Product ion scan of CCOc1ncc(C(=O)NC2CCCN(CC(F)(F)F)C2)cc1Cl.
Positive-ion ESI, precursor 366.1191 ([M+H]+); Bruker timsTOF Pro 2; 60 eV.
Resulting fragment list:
Peak: 72.984 / 32.7
Peak: 83.011 / 4.8
Peak: 99.995 / 10.3
Peak: 110.022 / 20.0
Peak: 112.037 / 8.0
Peak: 127.990 / 57.1
Peak: 138.053 / 15.1
Peak: 155.985 / 100.0
Peak: 166.084 / 17.6
Collision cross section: 184.7
